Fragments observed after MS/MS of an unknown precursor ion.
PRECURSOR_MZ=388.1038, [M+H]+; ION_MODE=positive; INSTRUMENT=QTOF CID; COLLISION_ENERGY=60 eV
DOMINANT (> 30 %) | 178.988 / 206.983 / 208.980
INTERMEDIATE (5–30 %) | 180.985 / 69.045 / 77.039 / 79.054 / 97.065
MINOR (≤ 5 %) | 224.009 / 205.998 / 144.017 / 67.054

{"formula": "C17H17ClF3N3O2", "smiles": "O=C(NC1CC(Cn2ccnc2)CC1O)c1cc(Cl)cc(C(F)(F)F)c1", "name": "rac-3-chloro-N-[(1R,2R)-2-hydroxy-4-[(1H-imidazol-1-yl)methyl]cyclopentyl]-5-(trifluoromethyl)benzamide"}
